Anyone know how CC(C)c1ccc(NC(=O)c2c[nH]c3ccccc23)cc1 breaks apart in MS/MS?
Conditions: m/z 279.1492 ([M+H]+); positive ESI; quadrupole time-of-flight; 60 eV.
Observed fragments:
77.0389 20 C6H5+
89.0391 48
91.0550 10 C7H7+
94.0659 29 C6H8N+
116.0504 100 C8H6N+
118.0656 4 C8H8N+
144.0454 65 C9H6NO+
